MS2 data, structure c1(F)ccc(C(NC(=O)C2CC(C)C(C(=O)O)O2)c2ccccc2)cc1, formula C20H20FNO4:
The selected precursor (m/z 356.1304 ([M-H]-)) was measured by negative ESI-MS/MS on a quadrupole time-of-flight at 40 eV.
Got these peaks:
312.1419 100
102.0351 91
95.0304 72
120.0260 53
356.1317 44
226.0672 41
185.0773 38
254.0992 29
282.1304 20
270.0946 16
264.1199 9
99.0451 7
100.0194 5
294.1294 4
225.0589 4
256.0756 3
72.9921 3
137.0423 3
210.0722 3
CCS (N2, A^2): 185.9
